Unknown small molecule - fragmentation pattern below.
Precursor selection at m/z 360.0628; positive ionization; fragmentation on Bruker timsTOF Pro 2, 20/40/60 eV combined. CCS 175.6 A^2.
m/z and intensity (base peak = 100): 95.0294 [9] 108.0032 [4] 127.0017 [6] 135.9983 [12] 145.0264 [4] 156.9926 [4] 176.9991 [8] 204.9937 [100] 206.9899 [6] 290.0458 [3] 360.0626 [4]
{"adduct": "[M+H]+", "formula": "C14H12F3N3O3S", "name": "3-(1,2,4-oxadiazol-3-yl)-4-{4-[(trifluoromethyl)sulfanyl]benzoyl}morpholine", "smiles": "C1(c2ncon2)COCCN1C(=O)c1ccc(SC(F)(F)F)cc1"}
